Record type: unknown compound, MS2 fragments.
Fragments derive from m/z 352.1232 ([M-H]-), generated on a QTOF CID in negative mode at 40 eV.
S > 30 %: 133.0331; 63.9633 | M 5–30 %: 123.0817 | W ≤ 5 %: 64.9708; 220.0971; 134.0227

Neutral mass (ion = [M-H]-): 352.1232 + 1.0073 = 353.1305 Da.
Elemental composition C17H23NO5S (+2.2 ppm, RDBE 7), picked from 69 formulas within 10 ppm.
Diagnostic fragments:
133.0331 C5H9O2S-, loss of C12H13NO3
123.0817 C8H11O-, loss of C9H11NO4S
64.9708 HO2S-, loss of C17H21NO3
63.9633 O2S-, loss of C17H22NO3
It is 3-(cyclopentanesulfonyl)-N-(3,4-dihydro-2H-1,5-benzodioxepin-7-yl)propanamide, C17H23NO5S; SMILES string C(=O)(CCS(=O)(=O)C1CCCC1)Nc1ccc2c(c1)OCCCO2.
